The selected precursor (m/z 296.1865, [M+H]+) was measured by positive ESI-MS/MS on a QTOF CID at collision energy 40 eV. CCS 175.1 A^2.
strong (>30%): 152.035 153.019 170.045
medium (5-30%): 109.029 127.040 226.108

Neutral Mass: 295.1784
Candidate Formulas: C16H25NO4 (+2.9 ppm), C14H30FNS2 (-3.9 ppm), C10H26N5O3P (+6.4 ppm), C13H29NO4S (-8.5 ppm); 14 CHNOPSFCl formulas within 10 ppm
Formula: C16H25NO4
Fragments: 170.045 C7H8NO4+, 153.019 C7H5O4+, 152.035 C7H6NO3+
Smiles: O=C(c1cc(C)c(C(=O)O)o1)N(CC(C)C)CC(C)(C)C
